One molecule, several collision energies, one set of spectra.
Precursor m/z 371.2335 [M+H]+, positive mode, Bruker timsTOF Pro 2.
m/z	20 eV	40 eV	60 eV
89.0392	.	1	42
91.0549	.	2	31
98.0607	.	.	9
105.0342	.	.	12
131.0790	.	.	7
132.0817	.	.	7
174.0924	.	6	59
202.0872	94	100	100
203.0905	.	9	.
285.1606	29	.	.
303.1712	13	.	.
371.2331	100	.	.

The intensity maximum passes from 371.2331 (C22H31N2O3+) at low energy to 202.0872 (C12H12NO2+) at high energy.
FRAGMENTS	303.1712 C17H23N2O3+, 285.1606 C17H21N2O2+, 202.0872 C12H12NO2+, 174.0924 C11H12NO+, 105.0342 C7H5O+, 91.0549 C7H7+, 89.0392 C7H5+
FORMULA	C22H30N2O3
SMILES	O=C1CCCN1Cc1ccc(C(=O)N2CCC(OC3CCCC3)CC2)cc1
